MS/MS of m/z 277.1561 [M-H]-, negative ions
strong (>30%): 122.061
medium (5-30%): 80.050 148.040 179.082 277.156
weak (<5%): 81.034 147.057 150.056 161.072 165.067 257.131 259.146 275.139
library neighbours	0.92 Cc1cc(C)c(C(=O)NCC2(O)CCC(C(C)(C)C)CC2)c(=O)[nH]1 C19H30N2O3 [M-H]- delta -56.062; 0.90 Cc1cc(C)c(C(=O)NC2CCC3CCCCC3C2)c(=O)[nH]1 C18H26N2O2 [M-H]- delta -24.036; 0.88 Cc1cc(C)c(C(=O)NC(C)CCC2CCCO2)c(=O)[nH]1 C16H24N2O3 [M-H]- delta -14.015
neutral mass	278.1630
formula	C15H22N2O3
neutral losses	H2O (water) to 259.146
smiles	Cc1cc(C)c(C(=O)NCC(O)C2CCCC2)c(=O)[nH]1
name	N-(2-cyclopentyl-2-hydroxyethyl)-4,6-dimethyl-2-oxo-1,2-dihydropyridine-3-carboxamide
instrument	Bruker timsTOF Pro 2
collision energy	40 eV
ccs	171.6
